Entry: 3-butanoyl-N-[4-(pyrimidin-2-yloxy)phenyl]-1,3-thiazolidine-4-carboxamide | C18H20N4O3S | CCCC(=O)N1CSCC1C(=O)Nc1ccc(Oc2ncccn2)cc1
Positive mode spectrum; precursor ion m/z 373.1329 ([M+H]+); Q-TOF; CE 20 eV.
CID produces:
>30%: 88.0216 [C3H6NS+], 158.0647 [C7H12NOS+], 186.0600 [C8H12NO2S+]
5-30%: 71.0481 [C4H7O+], 160.0551, 160.0619, 160.0650 [C6H12N2OS+], 170.0589, 186.0556, 188.0848, 200.0839, 303.0874
<5%: 159.0630, 160.0582, 172.0621, 303.0925 [C14H15N4O2S+]
CCS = 270.7
